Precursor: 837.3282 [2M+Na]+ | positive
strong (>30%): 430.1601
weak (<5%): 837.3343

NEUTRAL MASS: 407.1706
FORMULA: C20H21N7O3
INSTRUMENT: Bruker timsTOF Pro 2
COLLISION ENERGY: 20 eV
CCS: 268.8
